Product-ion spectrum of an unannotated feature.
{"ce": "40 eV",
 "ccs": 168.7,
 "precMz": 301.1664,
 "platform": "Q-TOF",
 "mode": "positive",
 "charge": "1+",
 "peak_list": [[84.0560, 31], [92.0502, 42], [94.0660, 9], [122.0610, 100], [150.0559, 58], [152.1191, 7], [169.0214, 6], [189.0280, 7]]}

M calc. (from [M+H]+): 301.1664 - 1.0073 = 300.1591 Da
Of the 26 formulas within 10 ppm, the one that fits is C16H20N4O2 (+1.7 ppm, RDBE 9).
Can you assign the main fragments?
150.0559 C8H8NO2+, loss of C8H13N3
122.0610 C7H8NO+, loss of C9H13N3O
94.0660 C6H8N+, loss of C10H13N3O2
92.0502 C6H6N+, loss of C10H15N3O2
84.0560 C3H6N3+, loss of C13H15NO2
Answer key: N-(1-cyclopentyl-1H-pyrazol-5-yl)-2-(3-methyl-2-oxo-1,2-dihydropyridin-1-yl)acetamide (C16H20N4O2); SMILES Cc1cccn(CC(=O)Nc2ccnn2C2CCCC2)c1=O
Closely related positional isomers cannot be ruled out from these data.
